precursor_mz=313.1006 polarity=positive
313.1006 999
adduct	[M+H]+
candidate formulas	C17H16N2O2S (+0.2 ppm), C16H18ClFO3 (+1.5 ppm), C14H20ClF3S (+2.2 ppm), C10H19ClFN4O2P (+4.8 ppm); 26 CHNOPSFCl formulas within 5 ppm
formula	C17H16N2O2S
precursor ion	C17H17N2O2S+
instrument	Orbitrap ID-X
collision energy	NCE 20%
